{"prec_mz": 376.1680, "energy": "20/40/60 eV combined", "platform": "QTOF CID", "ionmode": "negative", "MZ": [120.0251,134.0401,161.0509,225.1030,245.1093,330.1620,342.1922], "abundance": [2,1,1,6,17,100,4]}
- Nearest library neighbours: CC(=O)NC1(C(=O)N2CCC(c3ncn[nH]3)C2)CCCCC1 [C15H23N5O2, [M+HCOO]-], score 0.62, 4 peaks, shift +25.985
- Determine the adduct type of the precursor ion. [M+HCOO]-
- Suggest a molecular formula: C18H22FN3O2
- Give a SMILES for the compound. N#Cc1cc(F)ccc1CN1CCC(C(O)C(=O)NC2CC2)CC1
- Name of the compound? 2-{1-[(2-cyano-4-fluorophenyl)methyl]piperidin-4-yl}-N-cyclopropyl-2-hydroxyacetamide
